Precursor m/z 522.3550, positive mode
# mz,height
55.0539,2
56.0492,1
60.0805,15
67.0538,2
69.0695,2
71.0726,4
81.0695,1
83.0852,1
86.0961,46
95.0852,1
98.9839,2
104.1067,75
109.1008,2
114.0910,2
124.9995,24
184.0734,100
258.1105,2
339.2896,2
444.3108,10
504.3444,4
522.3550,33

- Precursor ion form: [M]+
- Which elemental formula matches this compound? C26H53NO7P+
- Annotate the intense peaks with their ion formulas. 184.0734 C5H15NO4P+; 124.9995 C2H6O4P+; 104.1067 C5H14NO+; 86.0961 C5H12N+; 60.0805 C3H10N+
- State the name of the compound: 1-Oleoylglycerophosphocholine
- What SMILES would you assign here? CCCCCCCCC=CCCCCCCCC(=O)OCC(O)COP(=O)(O)OCC[N+](C)(C)C
- Instrument: Orbitrap ID-X
- Collision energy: stepped or merged NCE 20/30/60
